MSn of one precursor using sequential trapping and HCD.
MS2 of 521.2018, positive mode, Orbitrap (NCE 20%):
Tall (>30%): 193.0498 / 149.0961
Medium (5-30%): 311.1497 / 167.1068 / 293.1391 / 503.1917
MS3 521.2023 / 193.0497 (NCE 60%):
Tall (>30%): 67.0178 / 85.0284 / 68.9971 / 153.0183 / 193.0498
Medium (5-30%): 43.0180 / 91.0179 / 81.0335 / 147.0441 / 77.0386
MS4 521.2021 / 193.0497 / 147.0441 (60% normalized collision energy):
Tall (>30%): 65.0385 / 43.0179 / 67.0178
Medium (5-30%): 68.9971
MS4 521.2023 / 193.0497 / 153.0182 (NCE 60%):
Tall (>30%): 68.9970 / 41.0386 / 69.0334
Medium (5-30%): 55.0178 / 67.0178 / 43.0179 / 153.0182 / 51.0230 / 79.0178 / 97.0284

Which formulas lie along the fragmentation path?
C26H33O11+, minus C16H24O7 gives C10H9O4+, minus CH2O2 gives C9H7O2+
C26H33O11+, minus C16H24O7 gives C10H9O4+, minus C3H4 gives C7H5O4+
adduct: [M+H]+
formula: C26H32O11
name: cypellocarpin C
smiles: C1(C(=O)OCC2OC(Oc3cc(O)c4c(=O)cc(C)oc4c3)C(O)C(O)C2O)=CCC(C(C)(C)O)CC1
